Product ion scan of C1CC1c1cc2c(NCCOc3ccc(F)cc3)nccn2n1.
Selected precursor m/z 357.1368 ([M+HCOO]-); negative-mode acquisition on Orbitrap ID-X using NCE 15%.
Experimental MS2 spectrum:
Peak m/z	intensity	Ion
44.9976	897
111.0245	999
311.1302	455	C17H16FN4O-
